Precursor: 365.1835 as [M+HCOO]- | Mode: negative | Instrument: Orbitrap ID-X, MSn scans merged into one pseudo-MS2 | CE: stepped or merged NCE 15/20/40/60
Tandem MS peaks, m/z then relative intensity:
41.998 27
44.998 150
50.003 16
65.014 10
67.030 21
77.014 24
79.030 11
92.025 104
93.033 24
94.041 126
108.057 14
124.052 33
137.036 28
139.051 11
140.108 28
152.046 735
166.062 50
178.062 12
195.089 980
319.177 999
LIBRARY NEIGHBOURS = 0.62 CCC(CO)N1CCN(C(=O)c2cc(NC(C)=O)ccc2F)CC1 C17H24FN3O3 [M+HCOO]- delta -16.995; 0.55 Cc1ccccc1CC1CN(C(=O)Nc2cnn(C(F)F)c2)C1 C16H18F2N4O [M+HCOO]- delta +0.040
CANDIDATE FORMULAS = C16H24N4O3 (+1.4 ppm), C14H29N2O4P (-3.7 ppm), C15H29ClN2O3 (-4.3 ppm), C10H25N8O2P (+4.6 ppm); 9 CHNOPSFCl formulas within 5 ppm
FORMULA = C16H24N4O3
PRECURSOR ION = C17H25N4O5-
NEUTRAL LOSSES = CH2O2 (formic acid from the adduct) to 319.177
SMILES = COC(=O)c1nccc(NCCNC(=O)CC2CCCCC2)n1
